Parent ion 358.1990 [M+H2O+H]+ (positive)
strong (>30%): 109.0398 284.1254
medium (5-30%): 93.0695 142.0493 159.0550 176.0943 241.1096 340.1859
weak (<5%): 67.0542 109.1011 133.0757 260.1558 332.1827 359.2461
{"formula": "C17H21N7O", "neutral_losses": "H2O (water) to 340.1859", "rdbe": "11", "groups": "amide; benzene ring; pyrazole", "smiles": "Cc1cc(C(=O)Nc2cccc(-c3nnnn3C)c2)nn1C(C)(C)C", "instrument": "Bruker timsTOF Pro 2", "collision_energy": "20/40/60 eV combined", "ccs": "191.1"}
